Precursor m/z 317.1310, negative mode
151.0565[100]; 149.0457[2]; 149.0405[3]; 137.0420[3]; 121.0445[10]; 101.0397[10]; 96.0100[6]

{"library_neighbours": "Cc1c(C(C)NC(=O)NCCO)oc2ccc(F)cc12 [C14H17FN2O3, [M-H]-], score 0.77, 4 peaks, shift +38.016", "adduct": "[M-H]-", "formula": "C17H19FN2O3", "smiles": "Cc1c(CNC(=O)C2CCN(C)C(=O)C2)oc2ccc(F)cc12", "instrument": "Bruker timsTOF Pro 2", "collision_energy": "60 eV", "ccs": "179.1"}
